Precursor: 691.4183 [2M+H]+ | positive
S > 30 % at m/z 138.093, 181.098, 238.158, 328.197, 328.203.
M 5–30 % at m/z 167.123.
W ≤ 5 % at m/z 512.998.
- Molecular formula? C19H27N3O3
- Annotated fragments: 328.203 C19H26N3O2+, 181.098 C9H13N2O2+, 138.093 C8H12NO+
- Which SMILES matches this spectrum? c1cc(C)cc(OC(C)CNC(=O)NC(C)Cc2c(C)noc2C)c1
- MS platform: Bruker timsTOF Pro 2
- Which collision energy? 60 eV
- CCS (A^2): 259.6
